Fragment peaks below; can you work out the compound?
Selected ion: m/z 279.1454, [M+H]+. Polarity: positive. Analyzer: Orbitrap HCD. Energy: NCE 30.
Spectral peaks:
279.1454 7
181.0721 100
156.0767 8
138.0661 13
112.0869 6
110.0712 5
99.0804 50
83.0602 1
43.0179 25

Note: [M+H]+ assumed; M = 279.1454 - 1.0073 = 278.1381 Da.
Mass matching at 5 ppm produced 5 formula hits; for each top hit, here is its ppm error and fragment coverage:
C13H18N4O3 +0.8 ppm, 100%
C11H20F2N4S +1.6 ppm, 6%
C13H26O2S2 +2.5 ppm, 84%
C10H19FN4O4 -3.3 ppm, 46%
C8H19ClN8O +3.9 ppm, 90%
Going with C13H18N4O3 here - most fragments fit it, +0.8 ppm off, RDBE 7.
Interpretation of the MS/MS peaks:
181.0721 C7H9N4O2+, loss of C6H10O
99.0804 C6H11O+, loss of C7H8N4O2
43.0179 C2H3O+, loss of C11H16N4O2
Product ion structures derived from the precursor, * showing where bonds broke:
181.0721 *n1c(=O)c2c(ncn2C)n(C)c1=O
99.0804 *CCCCC(C)=O
Ontology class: Imidazopyrimidines / Purines and purine derivatives
Which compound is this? pentoxifylline, C13H18N4O3, SMILES CC(=O)CCCCn1c(=O)c2c(ncn2C)n(C)c1=O.
